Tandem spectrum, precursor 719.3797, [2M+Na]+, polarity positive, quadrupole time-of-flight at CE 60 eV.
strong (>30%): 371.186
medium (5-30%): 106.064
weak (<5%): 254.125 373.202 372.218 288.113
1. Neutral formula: C21H24N4O
2. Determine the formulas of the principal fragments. 254.125 C13H17N3NaO+, 106.064 C5H9NNa+
3. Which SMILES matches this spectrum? Cn1cc(C2CC2C(=O)N2CCCCC2C(C#N)c2ccccc2)cn1
4. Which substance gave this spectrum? 2-{1-[2-(1-methyl-1H-pyrazol-4-yl)cyclopropanecarbonyl]piperidin-2-yl}-2-phenylacetonitrile
